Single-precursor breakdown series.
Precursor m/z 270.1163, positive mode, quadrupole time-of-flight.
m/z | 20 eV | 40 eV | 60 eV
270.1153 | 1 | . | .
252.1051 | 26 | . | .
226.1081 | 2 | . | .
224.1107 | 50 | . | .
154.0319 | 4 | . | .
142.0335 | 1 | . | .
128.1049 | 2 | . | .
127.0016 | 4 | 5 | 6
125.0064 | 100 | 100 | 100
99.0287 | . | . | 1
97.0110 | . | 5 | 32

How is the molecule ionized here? [M+H]+. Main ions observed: 252.1051 C13H18NO2S+; 224.1107 C12H18NOS+; 125.0064 C6H5OS+; 97.0110 C5H5S+. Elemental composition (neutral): C13H19NO3S. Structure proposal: CCC(CC)(CNC(=O)c1sccc1C)C(=O)O.
